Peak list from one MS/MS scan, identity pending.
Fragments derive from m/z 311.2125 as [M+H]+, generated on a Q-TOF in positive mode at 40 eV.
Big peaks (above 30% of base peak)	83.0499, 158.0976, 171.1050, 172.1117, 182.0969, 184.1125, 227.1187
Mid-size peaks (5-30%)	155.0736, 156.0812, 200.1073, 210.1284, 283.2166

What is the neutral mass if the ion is [M+H]+? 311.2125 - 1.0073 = 310.2052 Da.
At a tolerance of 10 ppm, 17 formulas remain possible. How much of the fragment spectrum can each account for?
C20H26N2O +2.3 ppm, 100%
C10H24F2N8O +3.6 ppm, 77%
C12H30N4O3S +4.4 ppm, 46%
C13H23FN8 +7.3 ppm, 67%
C20H26N2O is favoured by the fragmentation data (+2.3 ppm; RDBE 9).
Breaking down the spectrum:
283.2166 C19H27N2+, loss of carbon monoxide (CO)
227.1187 C14H15N2O+, loss of C6H12
184.1125 C13H14N+, loss of C7H13NO
182.0969 C13H12N+, loss of C7H15NO
171.1050 C12H13N+, loss of C8H14NO
158.0976 C11H12N+, loss of C9H15NO
83.0499 C5H7O+, loss of C15H20N2
In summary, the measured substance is CCc1cccc2c(C3CCN(C(=O)C4(C)CC4)CC3)c[nH]c12, of composition C20H26N2O.
